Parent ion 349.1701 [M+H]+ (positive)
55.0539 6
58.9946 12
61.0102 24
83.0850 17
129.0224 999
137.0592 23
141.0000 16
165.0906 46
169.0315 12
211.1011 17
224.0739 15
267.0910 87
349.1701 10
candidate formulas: C12H27F3N4S2 (-0.3 ppm), C17H24N4O2S (+2.4 ppm), C11H26F2N4O4S (-4.2 ppm); 28 CHNOPSFCl formulas within 5 ppm
formula: C17H24N4O2S
precursor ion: C17H25N4O2S+
smiles: CCOc1ccc(OCCSc2nnnn2C2CCCCC2)cc1
name: 1-Cyclohexyl-5-[2-(4-ethoxy-phenoxy)-ethylsulfanyl]-1H-tetrazole
instrument: Orbitrap ID-X
collision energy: NCE 30
